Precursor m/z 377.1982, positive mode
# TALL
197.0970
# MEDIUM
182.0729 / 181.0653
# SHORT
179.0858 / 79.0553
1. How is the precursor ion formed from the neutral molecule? [M+H]+
2. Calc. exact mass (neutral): 376.1899
3. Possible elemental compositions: C15H29F4N2O2P (+1.7 ppm), C20H29N2O3P (-1.7 ppm), C22H24N4O2 (+2.7 ppm), C15H29FN6S2 (+8.0 ppm), C15H31ClF2N2O4 (-8.3 ppm); 68 CHNOPSFCl formulas within 10 ppm
4. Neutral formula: C22H24N4O2
5. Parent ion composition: C22H25N4O2+
6. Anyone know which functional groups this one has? lactam; methoxy; secondary amine; benzene ring; pyrazole
7. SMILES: COc1ccccc1-c1ccc(CNC2CCN(c3cnn(C)c3)C2=O)cc1
8. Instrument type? Bruker timsTOF Pro 2
9. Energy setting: 40 eV
10. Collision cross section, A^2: 205.8
